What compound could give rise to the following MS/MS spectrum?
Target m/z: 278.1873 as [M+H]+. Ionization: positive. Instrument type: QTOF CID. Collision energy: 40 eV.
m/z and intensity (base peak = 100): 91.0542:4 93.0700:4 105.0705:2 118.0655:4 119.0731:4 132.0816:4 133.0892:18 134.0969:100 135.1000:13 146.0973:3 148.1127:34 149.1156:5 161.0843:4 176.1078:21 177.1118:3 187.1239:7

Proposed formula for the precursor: C15H24N3O2+. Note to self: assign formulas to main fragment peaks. 187.1239 C12H15N2+; 176.1078 C11H14NO+; 148.1127 C10H14N+; 134.0969 C9H12N+; 133.0892 C9H11N+; 132.0816 C9H10N+; 118.0655 C8H8N+; 91.0542 C7H7+. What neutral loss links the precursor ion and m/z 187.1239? C3H9NO2. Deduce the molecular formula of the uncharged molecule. C15H23N3O2. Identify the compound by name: 3-[3-(dimethylamino)phenyl]-N-[(ethylcarbamoyl)methyl]propanamide. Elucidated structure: CCNC(=O)CNC(=O)CCc1cccc(N(C)C)c1.
